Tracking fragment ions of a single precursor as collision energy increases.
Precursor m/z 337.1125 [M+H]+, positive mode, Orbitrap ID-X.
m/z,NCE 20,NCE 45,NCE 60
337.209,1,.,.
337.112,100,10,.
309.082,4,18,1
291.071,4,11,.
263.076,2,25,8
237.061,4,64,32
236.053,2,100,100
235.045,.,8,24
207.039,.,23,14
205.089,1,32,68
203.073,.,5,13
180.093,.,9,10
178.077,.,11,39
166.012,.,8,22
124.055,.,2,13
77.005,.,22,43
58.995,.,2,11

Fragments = 309.082 C13H14FN4O2S+, 291.071 C13H12FN4OS+, 263.076 C12H12FN4S+, 237.061 C10H10FN4S+, 235.045 C10H8FN4S+, 205.089 C10H10FN4+, 203.073 C10H8FN4+, 124.055 C7H7FN+
Formula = C15H17FN4O2S
Smiles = CCOC(=O)C(C)Sc1nnc2n1CCN2c1ccc(F)cc1
